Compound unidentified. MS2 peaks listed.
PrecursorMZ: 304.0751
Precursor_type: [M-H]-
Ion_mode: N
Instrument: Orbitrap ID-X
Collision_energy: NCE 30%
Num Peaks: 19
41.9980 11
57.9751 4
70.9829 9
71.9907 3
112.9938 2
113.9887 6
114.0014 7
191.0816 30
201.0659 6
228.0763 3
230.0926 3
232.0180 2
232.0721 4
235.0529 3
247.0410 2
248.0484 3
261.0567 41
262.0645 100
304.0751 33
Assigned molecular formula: C14H15N3O3S. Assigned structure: COc1ccc(Cc2n[nH]c(SCC(C)=O)nc2=O)cc1.
